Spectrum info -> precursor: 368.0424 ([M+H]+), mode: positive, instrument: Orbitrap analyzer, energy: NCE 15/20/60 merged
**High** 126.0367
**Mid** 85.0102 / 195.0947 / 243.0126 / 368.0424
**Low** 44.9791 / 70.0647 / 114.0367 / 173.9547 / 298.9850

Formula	C15H18BrN3OS
Groups	tertiary amine, pyridine, pyrrolidine, thiazole, aryl bromide
Name	3-bromo-4-({1-[(2,4-dimethyl-1,3-thiazol-5-yl)methyl]pyrrolidin-3-yl}oxy)pyridine
Smiles	c1nccc(OC2CCN(Cc3sc(C)nc3C)C2)c1Br
